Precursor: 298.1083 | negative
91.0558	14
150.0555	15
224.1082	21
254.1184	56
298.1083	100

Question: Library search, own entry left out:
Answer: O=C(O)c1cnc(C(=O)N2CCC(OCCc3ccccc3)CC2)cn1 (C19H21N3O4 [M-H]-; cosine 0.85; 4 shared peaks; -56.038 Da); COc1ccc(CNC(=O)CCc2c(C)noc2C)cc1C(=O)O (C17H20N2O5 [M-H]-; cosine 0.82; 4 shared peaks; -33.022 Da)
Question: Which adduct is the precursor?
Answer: [M-H]-
Question: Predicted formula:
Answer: C17H17NO4
Question: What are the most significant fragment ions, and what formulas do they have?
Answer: 254.1184 C16H16NO2-, 224.1082 C15H14NO-, 150.0555 C8H8NO2-
Question: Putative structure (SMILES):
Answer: COc1ccc(C(=O)NCCc2cccc(C(=O)O)c2)cc1
Question: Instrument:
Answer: Bruker timsTOF Pro 2
Question: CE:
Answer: 20 eV
Question: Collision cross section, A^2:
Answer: 174.0
